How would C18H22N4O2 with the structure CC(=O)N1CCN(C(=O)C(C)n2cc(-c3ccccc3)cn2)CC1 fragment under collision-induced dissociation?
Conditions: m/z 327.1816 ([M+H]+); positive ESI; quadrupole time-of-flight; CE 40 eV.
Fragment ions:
large (over 30%) at m/z 171.092.
medium (5 to 30%) at m/z 113.108 / 141.103 / 144.081.
small (up to 5%) at m/z 85.077 / 87.092 / 112.076 / 118.065 / 127.088 / 129.103 / 155.118 / 285.172.
CCS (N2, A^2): 175.4
